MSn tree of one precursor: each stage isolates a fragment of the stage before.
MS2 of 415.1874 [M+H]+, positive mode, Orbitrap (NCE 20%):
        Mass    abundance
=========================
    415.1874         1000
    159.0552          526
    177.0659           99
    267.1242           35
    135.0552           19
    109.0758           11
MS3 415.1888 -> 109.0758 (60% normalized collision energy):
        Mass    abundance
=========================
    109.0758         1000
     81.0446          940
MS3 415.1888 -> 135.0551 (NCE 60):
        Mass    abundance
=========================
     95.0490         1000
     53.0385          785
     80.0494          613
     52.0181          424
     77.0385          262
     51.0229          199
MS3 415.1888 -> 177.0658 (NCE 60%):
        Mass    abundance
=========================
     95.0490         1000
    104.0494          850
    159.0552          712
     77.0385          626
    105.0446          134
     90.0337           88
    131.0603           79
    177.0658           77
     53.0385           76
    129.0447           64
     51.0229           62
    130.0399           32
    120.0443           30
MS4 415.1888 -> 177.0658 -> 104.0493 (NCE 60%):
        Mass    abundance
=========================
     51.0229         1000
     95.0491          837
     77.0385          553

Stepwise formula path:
C23H23N6O2+ -(C17H14N4O2)-> C6H9N2+
C23H23N6O2+ -(C16H16N4O)-> C7H7N2O+
C23H23N6O2+ -(C14H14N4)-> C9H9N2O2+ -(C2H3NO2)-> C7H6N+
{"formula": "C23H22N6O2", "smiles": "Cc1cc(NC(=O)c2nn(C)c3ccccc23)ccc1NC(=O)c1cnc2n1CCC2"}
